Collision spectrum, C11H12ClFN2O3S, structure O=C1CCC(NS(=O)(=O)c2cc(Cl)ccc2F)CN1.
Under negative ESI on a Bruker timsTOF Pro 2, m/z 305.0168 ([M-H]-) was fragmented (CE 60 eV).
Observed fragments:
77.966/1.00 NO2S-
82.029/0.02 C4H4NO-
89.004/0.05
111.056/0.08 C5H7N2O-
113.072/0.15 C5H9N2O-
123.996/0.03
128.992/0.13 C6H3ClF-
144.002/0.07
151.982/0.06 C6H2NO2S-
187.958/0.10 C6H3ClNO2S-
207.964/0.06 C6H4ClFNO2S-
